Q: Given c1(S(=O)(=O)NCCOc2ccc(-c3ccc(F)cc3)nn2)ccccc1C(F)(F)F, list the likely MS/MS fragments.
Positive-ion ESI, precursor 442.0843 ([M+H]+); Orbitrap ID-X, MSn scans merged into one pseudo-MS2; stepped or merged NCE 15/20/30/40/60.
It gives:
strong (>30%): 145.026 [C7H4F3+] 252.030 [C9H9F3NO2S+] 191.061 [C10H8FN2O+]
medium (5-30%): 208.988 [C7H4F3O2S+] 442.084 [C19H16F4N3O3S+] 212.018 [C9H7FNO2S+] 75.023 [C6H3+] 123.035 130.040 113.040 186.002 [C7H5FNO2S+]
weak (<5%): 146.040 80.013 [C4H2NO+] 125.020 [C7H3F2+] 112.056 53.002
